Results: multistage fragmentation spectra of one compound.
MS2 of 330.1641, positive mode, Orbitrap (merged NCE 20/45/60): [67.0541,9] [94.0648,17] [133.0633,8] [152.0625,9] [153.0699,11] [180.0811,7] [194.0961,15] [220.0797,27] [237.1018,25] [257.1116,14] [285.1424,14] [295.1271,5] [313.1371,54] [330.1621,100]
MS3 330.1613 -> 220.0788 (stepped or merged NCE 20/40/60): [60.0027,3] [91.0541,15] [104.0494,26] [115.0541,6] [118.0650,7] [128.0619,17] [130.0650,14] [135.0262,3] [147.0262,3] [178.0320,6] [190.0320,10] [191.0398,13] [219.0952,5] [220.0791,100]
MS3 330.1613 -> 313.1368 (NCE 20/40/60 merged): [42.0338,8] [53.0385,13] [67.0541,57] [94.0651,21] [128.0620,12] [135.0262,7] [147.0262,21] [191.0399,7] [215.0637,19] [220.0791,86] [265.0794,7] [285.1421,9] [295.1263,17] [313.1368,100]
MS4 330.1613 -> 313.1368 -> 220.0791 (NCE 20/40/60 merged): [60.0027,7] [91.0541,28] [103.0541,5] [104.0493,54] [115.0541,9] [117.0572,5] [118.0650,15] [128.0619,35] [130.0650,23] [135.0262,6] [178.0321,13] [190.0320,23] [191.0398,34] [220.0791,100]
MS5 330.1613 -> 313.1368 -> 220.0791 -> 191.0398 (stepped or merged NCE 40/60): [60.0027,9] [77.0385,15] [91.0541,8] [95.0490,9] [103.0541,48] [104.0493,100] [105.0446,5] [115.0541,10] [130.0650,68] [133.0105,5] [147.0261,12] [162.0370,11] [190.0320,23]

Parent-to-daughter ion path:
C18H24N3OS+ -(C6H10N2)-> C12H14NOS+
C18H24N3OS+ -(H3N)-> C18H21N2OS+ -(C6H7N)-> C12H14NOS+ -(C2H5)-> C10H9NOS+
Adduct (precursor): [M+H]+. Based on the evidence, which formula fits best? C18H23N3OS. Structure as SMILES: C1CCC(C(N)=O)CN1c1nc(-c2ccccc2)c(CCC)s1.
